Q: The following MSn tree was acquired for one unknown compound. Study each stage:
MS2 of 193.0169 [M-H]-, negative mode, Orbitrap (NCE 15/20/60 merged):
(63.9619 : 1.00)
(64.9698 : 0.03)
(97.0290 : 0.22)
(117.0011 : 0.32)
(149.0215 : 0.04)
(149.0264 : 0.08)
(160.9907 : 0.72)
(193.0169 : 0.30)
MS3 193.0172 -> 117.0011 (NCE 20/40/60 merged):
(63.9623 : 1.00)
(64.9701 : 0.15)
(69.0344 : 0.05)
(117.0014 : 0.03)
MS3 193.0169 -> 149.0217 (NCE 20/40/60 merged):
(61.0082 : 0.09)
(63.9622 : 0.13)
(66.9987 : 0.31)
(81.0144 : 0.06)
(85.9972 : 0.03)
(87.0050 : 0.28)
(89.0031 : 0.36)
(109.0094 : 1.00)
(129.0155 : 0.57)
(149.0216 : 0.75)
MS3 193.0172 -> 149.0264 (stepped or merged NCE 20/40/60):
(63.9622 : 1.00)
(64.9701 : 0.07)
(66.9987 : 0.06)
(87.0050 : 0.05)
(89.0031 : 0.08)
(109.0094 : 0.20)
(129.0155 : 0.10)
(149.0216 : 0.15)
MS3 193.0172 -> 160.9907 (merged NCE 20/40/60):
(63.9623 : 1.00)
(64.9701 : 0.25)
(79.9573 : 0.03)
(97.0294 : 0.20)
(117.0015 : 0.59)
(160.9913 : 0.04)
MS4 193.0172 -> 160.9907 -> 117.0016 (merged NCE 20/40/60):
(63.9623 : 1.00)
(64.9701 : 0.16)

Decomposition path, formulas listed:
C6H9O5S- -(C2H4O3)-> C4H5O2S-
C6H9O5S- -(CH4O)-> C5H5O4S- -(CO2)-> C4H5O2S-
1. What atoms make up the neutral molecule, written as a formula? C6H10O5S
2. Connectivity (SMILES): COC1(C(=O)O)CCS(=O)(=O)C1
